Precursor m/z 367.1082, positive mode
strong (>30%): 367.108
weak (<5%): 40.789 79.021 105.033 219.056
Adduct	[M+Na]+
Formula	C18H20N2O3S
Smiles	Cc1sc(NC(=O)c2ccccc2)c(C(=O)N2CCOCC2)c1C
Instrument	Orbitrap ID-X
Collision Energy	stepped or merged NCE 20/45/60
